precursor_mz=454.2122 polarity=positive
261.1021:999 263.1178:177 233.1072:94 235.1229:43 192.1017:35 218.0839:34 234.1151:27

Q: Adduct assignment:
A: [M+H]+
Q: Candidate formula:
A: C28H27N3O3
Q: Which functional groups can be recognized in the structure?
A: amide, methoxy, benzene ring, pyridine
Q: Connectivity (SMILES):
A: COc1cc2c(cc1OC)CN(C(=O)C=Cc1c(-c3ccccc3)n(C)c3ncccc13)CC2
Q: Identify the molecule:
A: SIS3 free base
Q: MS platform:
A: Orbitrap ID-X
Q: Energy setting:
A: 45% (normalized)
